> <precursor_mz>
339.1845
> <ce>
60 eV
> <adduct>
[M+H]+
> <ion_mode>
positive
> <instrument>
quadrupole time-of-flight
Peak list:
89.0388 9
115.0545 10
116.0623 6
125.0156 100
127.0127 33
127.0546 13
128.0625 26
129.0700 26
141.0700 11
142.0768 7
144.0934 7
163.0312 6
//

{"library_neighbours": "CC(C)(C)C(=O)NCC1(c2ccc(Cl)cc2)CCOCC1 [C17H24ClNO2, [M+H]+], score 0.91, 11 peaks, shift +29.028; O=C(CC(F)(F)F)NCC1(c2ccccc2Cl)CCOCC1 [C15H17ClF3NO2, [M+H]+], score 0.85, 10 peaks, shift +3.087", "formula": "C18H27ClN2O2", "fragments": "144.0934 C11H12+; 141.0700 C11H9+; 129.0700 C10H9+; 128.0625 C10H8+; 127.0546 C10H7+; 125.0156 C7H6Cl+; 115.0545 C9H7+; 89.0388 C7H5+", "rdbe": "6", "smiles": "CCCNC(=O)C(C)NCC1(c2cccc(Cl)c2)CCOCC1"}
